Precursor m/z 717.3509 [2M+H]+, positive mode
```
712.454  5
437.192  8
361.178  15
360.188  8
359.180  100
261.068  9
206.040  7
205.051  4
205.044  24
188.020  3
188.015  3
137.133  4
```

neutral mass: 358.1715
formula: C20H26N2O2S
rdbe: 9
groups: amide; benzene ring; thiazole
smiles: c1(-c2cscn2)ccc(C(=O)NC2CCOC(C(CC)CC)C2)cc1
name: N-[2-(pentan-3-yl)oxan-4-yl]-4-(1,3-thiazol-4-yl)benzamide
instrument: Bruker timsTOF Pro 2
collision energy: 40 eV
ccs: 272.9
